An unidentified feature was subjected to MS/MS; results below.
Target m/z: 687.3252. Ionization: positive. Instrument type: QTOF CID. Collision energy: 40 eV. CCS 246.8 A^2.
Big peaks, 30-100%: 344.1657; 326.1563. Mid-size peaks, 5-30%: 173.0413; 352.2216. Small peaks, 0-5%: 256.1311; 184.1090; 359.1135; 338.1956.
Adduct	[2M+H]+
Neutral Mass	343.1584
Precursor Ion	C40H45F2N2O6+
Fragments	344.1657 C20H23FNO3+, 256.1311 C16H18NO2+
Formula	C20H22FNO3
Rdbe	10
Groups	amide; alcohol; benzene ring; pyrrolidine; aryl fluoride
Smiles	O=C(c1ccc(F)c2ccccc12)N1CCCC1C1COCCC1O
